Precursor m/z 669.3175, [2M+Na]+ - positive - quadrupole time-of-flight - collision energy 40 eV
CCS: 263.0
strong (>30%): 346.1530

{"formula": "C19H21N3O2", "precursor_ion": "C38H42N6NaO4+", "fragments": "346.1530 C19H21N3NaO2+"}
